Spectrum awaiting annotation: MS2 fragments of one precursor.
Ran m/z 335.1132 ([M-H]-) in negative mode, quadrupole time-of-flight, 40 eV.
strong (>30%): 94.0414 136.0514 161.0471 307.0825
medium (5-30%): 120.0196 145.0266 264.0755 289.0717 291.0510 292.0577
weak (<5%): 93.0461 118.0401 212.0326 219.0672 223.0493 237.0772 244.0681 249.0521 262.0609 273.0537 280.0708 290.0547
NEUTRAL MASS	336.1198
PRECURSOR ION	C16H14F3N4O-
FRAGMENTS	307.0825 C14H10F3N4O-, 291.0510 C13H6F3N4O-, 289.0717 C14H8F3N4-, 161.0471 C7H5N4O-, 94.0414 C4H4N3-
NEUTRAL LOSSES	C2H4 (ethylene) to 307.0825
FORMULA	C16H15F3N4O
RDBE	10
GROUPS	amide; aniline nitrogen; benzene ring; pyrimidine; trifluoromethyl
SMILES	Nc1ncncc1C(=O)NC1(c2cccc(C(F)(F)F)c2)CCC1
